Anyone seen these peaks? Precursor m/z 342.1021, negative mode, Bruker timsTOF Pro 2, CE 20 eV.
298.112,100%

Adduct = [M-H]-
Candidate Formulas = C11H18ClN9S (-0.2 ppm), C10H20Cl2FN7O (+1.0 ppm), C15H21NO6S (+1.2 ppm), C9H20ClFN7O2P (+1.5 ppm), C10H19ClF5N3O2 (+2.3 ppm); 68 CHNOPSFCl formulas within 10 ppm
Formula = C15H21NO6S
Fragments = 298.112 C14H20NO4S-
Groups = carboxylic acid, sulfonamide, piperidine, furan
Smiles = Cc1oc(C)c(S(=O)(=O)N2CCCC3(CCOC3)C2)c1C(=O)O
